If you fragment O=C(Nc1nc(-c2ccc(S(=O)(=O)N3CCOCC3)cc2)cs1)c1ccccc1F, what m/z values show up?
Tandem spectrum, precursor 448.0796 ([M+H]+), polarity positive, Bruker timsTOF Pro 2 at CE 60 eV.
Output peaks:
HIGH: 123.0253. MID: 75.0239 95.0297. LOW: 74.0161 280.0477.
Ion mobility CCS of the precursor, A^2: 210.1
